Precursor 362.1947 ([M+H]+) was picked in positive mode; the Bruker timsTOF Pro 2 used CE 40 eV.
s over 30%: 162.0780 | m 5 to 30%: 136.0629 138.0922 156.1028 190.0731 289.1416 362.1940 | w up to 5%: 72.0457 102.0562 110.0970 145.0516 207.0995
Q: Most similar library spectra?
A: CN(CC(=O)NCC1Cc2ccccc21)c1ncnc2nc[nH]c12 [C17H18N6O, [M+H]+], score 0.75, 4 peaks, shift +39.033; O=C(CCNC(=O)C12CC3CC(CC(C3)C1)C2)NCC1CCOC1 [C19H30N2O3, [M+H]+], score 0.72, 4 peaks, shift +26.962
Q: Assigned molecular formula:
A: C16H23N7O3
Q: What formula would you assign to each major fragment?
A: 289.1416 C13H17N6O2+, 190.0731 C8H8N5O+, 162.0780 C7H8N5+, 156.1028 C8H14NO2+, 136.0629 C5H6N5+
Q: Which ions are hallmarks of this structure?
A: 136.0629 = protonated adenine
Q: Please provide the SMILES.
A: CC(C(=O)NCC1CCC(C(=O)N(C)C)O1)n1cnc2c(N)ncnc21
